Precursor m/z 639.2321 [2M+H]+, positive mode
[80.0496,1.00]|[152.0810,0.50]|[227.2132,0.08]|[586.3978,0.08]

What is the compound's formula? C16H15F2N3O2
Which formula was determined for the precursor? C32H31F4N6O4+
Fragment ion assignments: 152.0810 C7H10N3O+; 80.0496 C5H6N+
IHD? 10
What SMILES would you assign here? O=C(CCc1cc(F)ccc1F)N1CCc2nc[nH]c(=O)c2C1
Structure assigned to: 6-[3-(2,5-difluorophenyl)propanoyl]-3H,4H,5H,6H,7H,8H-pyrido[4,3-d]pyrimidin-4-one
Instrument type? Bruker timsTOF Pro 2
Energy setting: 60 eV
Collision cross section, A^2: 243.1
